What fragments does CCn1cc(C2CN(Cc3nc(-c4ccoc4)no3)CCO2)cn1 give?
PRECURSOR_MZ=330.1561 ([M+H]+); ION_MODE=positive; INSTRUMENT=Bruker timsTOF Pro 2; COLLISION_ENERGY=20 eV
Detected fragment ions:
S, >30%	330.1571, 194.1293
M, 5-30%	192.0765, 181.1218, 164.0820, 139.0869, 109.0764
W, <5%	209.1399, 180.1139
Collision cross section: 173.6
